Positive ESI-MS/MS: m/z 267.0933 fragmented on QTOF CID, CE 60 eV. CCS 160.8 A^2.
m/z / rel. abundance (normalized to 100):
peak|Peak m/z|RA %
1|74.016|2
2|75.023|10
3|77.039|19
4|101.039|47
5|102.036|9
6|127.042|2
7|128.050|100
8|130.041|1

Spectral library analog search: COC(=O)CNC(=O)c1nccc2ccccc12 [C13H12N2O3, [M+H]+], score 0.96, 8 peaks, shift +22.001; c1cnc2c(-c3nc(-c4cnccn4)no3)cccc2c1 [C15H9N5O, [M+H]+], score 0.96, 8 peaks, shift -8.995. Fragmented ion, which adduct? [M+H]+. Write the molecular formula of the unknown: C16H11FN2O. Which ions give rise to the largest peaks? 128.050 C9H6N+; 77.039 C6H5+; 75.023 C6H3+. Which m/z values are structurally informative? 77.039 = phenyl. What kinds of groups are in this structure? amide, benzene ring, pyridine, aryl fluoride. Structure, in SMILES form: O=C(Nc1ccc(F)cc1)c1nccc2ccccc12. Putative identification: N-(4-fluorophenyl)isoquinoline-1-carboxamide.
